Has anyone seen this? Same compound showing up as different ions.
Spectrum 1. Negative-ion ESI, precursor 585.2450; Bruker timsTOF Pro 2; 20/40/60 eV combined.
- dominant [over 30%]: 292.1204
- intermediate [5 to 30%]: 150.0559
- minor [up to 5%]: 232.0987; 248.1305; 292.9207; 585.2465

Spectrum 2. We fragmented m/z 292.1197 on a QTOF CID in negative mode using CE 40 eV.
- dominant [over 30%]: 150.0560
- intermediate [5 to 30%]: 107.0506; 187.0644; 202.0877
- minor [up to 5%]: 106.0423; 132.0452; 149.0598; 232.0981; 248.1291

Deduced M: 293.1261 from 585.2450 as [2M-H]-, 293.1270 from 292.1197 as [M-H]-.
Formula: C15H19NO5
Fragments: from the [M-H]- precursor, 202.0877 C12H12NO2-; 187.0644 C11H9NO2-; 150.0560 C8H8NO2-; 107.0506 C7H7O-
Smiles: Cc1ccc(C(=O)NC2(CC(=O)O)CCOCC2)cc1O
